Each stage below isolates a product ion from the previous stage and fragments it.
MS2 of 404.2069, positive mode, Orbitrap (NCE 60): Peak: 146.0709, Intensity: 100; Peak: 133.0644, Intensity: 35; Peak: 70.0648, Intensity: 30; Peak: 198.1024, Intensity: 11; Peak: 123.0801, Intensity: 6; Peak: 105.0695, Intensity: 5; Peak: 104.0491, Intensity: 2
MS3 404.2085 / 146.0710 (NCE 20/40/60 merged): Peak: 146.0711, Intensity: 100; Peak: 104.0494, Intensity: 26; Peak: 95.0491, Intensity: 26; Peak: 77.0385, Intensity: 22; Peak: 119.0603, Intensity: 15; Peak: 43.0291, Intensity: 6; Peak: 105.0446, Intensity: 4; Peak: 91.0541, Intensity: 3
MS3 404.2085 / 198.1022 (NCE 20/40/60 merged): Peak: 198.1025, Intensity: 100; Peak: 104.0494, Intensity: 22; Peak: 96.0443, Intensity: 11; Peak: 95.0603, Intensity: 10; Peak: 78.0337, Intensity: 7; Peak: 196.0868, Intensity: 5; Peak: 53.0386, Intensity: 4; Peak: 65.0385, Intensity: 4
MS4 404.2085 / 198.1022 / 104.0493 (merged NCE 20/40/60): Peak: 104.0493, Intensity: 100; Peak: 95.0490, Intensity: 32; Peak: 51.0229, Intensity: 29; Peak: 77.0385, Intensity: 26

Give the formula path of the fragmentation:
C23H26N5O2+, minus C15H18N2O2 gives C8H8N3+
C23H26N5O2+, minus C11H14N2O2 gives C12H12N3+, minus C5H6N2 gives C7H6N+
1. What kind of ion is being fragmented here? [M+H]+
2. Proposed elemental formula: C23H25N5O2
3. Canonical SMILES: Cc1cc(C)cc(C(=O)NCC(=O)N2CCCC2c2nc(-c3ccccc3)n[nH]2)c1
